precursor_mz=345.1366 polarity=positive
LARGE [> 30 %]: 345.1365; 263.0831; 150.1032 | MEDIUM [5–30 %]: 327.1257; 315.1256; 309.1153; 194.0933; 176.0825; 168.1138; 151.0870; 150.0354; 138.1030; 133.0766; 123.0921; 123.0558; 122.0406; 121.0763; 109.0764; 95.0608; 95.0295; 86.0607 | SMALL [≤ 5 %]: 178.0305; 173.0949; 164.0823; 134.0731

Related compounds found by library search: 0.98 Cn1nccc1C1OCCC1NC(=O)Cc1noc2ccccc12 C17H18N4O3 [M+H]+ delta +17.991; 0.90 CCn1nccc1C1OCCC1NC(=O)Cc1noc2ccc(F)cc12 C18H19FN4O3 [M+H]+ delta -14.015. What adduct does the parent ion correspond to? [M+H]+. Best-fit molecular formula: C17H17FN4O3. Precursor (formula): C17H18FN4O3+. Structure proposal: Cn1nccc1C1OCCC1NC(=O)Cc1noc2ccc(F)cc12. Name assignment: 2-(5-fluoro-1,2-benzoxazol-3-yl)-N-[(2S,3S)-2-(1-methyl-1H-pyrazol-5-yl)oxolan-3-yl]acetamide. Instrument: Bruker timsTOF Pro 2. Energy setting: stepped 20/40/60 eV. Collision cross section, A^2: 181.3.
